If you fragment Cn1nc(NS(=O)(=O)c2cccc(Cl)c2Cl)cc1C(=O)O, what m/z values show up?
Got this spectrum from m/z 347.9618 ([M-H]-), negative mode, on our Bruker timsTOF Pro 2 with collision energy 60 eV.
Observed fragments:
major (above 30% of base peak) at m/z 77.9646 [NO2S-].
moderate (5-30%) at m/z 223.9343 [C6H4Cl2NO2S-],159.9721,148.9911.
minor (below 5%) at m/z 184.9685.
